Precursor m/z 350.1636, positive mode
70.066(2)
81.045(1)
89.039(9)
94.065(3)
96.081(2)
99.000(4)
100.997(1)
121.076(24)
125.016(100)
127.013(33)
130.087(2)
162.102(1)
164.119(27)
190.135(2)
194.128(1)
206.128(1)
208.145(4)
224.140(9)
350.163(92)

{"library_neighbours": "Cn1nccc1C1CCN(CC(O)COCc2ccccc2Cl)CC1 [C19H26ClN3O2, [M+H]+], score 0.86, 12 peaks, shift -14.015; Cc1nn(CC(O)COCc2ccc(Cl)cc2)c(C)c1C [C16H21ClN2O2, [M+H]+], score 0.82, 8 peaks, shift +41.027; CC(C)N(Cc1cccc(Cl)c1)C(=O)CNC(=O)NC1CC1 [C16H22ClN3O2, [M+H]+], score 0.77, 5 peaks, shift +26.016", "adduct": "[M+H]+", "candidate_formulas": "C14H25FN3O4P (-1.0 ppm), C18H24ClN3O2 (+1.8 ppm), C16H23N5O2S (-2.6 ppm), C12H25F2NO8 (+4.3 ppm), C19H19N5O2 (+7.0 ppm); 54 CHNOPSFCl formulas within 10 ppm", "formula": "C18H24ClN3O2", "fragments": "164.119 C9H14N3+, 125.016 C7H6Cl+, 121.076 C7H9N2+", "diagnostic_ions": "125.016 = chlorobenzyl", "groups": "alcohol, tertiary amine, benzene ring, piperidine, pyrazole, aryl chloride", "smiles": "OC(COCc1ccc(Cl)cc1)CN1CCC(c2ccn[nH]2)CC1", "instrument": "Bruker timsTOF Pro 2", "collision_energy": "20/40/60 eV combined", "ccs": "177.0"}
